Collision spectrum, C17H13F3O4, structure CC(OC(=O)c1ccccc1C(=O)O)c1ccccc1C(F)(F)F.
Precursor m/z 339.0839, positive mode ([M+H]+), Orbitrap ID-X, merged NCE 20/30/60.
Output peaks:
149.023(100) C8H5O3+
167.034(14)
65.038(13)
121.028(10) C7H5O2+
133.044(7) C9H6F+
153.050(5) C9H7F2+
181.084(2)
339.085(2)
